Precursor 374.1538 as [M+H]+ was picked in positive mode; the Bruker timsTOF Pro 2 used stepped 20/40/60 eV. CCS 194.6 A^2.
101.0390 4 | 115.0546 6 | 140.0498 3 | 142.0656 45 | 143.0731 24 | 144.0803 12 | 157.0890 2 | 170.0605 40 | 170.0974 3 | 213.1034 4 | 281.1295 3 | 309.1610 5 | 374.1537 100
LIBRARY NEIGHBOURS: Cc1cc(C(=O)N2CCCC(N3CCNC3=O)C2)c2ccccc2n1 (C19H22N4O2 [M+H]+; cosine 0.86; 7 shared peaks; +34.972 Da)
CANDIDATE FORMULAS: C15H26ClF2NO5 (-0.6 ppm), C19H23N3O3S (+1.4 ppm), C16H27ClF3NOS (+3.0 ppm), C19H26ClF2NS (+6.1 ppm), C15H19N9OS (+8.6 ppm); 86 CHNOPSFCl formulas within 10 ppm
FORMULA: C19H23N3O3S
PRECURSOR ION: C19H24N3O3S+
FRAGMENTS: 309.1610 C19H21N2O2+, 281.1295 C17H17N2O2+, 213.1034 C13H13N2O+, 170.0605 C11H8NO+, 144.0803 C10H10N+, 143.0731 C10H9N+, 142.0656 C10H8N+
SMILES: Cc1cc(C(=O)N2CCOC3(CCS(=N)(=O)CC3)C2)c2ccccc2n1
